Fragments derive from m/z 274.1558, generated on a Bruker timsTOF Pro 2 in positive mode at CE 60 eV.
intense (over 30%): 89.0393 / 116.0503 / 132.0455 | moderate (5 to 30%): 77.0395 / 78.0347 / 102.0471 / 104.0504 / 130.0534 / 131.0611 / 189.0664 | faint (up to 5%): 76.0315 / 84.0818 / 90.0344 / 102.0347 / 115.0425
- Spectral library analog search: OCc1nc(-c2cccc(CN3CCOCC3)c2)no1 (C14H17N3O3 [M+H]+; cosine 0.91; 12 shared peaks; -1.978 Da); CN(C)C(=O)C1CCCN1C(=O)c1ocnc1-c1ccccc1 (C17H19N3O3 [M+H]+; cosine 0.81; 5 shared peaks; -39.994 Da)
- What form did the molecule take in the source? [M+H]+
- Give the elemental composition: C15H19N3O2
- List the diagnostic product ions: 84.0818 = tetrahydropyridinium (piperidine type), 77.0395 = phenyl
- Connectivity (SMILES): OCc1nc(-c2cccc(CN3CCCCC3)c2)no1
